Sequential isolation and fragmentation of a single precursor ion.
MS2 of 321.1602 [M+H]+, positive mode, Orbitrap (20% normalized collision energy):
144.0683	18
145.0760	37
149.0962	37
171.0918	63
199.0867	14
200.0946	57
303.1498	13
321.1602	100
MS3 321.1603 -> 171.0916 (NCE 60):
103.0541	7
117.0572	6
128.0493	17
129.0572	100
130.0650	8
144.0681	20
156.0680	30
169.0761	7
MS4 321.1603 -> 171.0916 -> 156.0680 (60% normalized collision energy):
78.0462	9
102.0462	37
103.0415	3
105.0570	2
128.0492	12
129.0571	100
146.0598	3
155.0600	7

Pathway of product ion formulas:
C20H21N2O2+ -(C9H10O2)-> C11H11N2+ -(CH3)-> C10H8N2+
formula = C20H20N2O2
smiles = Cc1ccc(OC(C)C(=O)Nc2cccc3cccnc23)c(C)c1
name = 2-(2,4-dimethylphenoxy)-N-(8-quinolinyl)propanamide
